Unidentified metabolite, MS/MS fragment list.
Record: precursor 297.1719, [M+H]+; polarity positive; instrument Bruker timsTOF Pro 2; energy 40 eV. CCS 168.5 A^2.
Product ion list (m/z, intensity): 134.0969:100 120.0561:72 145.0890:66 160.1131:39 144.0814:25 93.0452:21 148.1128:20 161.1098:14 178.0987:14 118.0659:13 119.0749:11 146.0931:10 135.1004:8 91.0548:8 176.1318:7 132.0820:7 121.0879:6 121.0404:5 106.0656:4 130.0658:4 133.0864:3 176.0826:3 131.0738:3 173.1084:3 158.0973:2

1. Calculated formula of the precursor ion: C17H21N4O+
2. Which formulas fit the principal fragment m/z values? 161.1098 C10H13N2+; 160.1131 C11H14N+; 148.1128 C10H14N+; 145.0890 C10H11N+; 144.0814 C10H10N+; 134.0969 C9H12N+; 120.0561 C6H6N3+; 93.0452 C5H5N2+
3. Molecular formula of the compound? C17H20N4O
4. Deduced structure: C1(C)CN(C)c2ccccc2CN1C(=O)c1cnc(C)cn1
